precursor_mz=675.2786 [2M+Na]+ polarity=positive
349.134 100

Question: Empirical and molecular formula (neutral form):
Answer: C16H20F2N2O3
Question: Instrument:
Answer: Bruker timsTOF Pro 2
Question: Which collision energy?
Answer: 20/40/60 eV combined
Question: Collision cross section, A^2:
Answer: 261.9
